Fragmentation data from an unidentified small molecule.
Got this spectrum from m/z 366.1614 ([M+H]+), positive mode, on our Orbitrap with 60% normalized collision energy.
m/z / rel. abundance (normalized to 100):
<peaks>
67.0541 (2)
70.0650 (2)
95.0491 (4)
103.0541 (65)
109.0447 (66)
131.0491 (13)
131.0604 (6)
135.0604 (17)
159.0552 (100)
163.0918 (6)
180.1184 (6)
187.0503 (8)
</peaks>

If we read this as [M+H]+, the neutral should be 366.1614 - 1.0073 = 365.1541 Da.
Mass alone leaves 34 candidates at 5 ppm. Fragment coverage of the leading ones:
C12H22F2N7O2P +0.2 ppm, 66%
C21H20FN3O2 +0.5 ppm, 100%
C18H21F2N3O3 -2.7 ppm, 100%
C16H21ClFN7 +2.8 ppm, 92%
C14H17F2N9O +4.7 ppm, 97%
Same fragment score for C21H20FN3O2 and C18H21F2N3O3; reported formula C21H20FN3O2 (error +0.5 ppm, RDBE 13).
So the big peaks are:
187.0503 C10H7N2O2+, loss of C11H14FN
180.1184 C11H15FN+, loss of C10H6N2O2
163.0918 C11H12F+, loss of C10H9N3O2
159.0552 C9H7N2O+, loss of C12H14FNO
135.0604 C9H8F+, loss of C12H13N3O2
131.0604 C8H7N2+, loss of C13H14FNO2
109.0447 C7H6F+, loss of C14H15N3O2; fluorobenzyl
103.0541 C8H7+, loss of C13H14FN3O2
95.0491 C6H7O+, loss of C15H14FN3O
Putative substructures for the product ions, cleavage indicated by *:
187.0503 *C(=O)Cc1n[nH]c(=O)c2ccccc12
180.1184 *N1CCCC1Cc1ccc(F)cc1
163.0918 *CCCC(*)Cc1ccc(F)cc1
159.0552 *Cc1n[nH]c(=O)c2ccccc12
Taken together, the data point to N1(C(=O)Cc2n[nH]c(=O)c3ccccc23)CCCC1Cc1ccc(F)cc1 (C21H20FN3O2).
